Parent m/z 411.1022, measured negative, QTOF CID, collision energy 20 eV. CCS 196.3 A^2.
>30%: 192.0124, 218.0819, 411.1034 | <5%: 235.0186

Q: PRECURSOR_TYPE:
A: [M-H]-
Q: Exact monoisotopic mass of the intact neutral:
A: 412.1093
Q: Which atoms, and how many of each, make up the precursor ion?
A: C21H19N2O5S-
Q: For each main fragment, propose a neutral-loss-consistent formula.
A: 218.0819 C12H12NO3-, 192.0124 C9H6NO2S-
Q: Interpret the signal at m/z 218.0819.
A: C12H12NO3-
Q: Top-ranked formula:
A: C21H20N2O5S
Q: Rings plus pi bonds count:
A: 13
Q: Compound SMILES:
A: Cc1ccc(CC(CNC(=O)c2ccc(NC(=O)c3ccco3)s2)C(=O)O)cc1
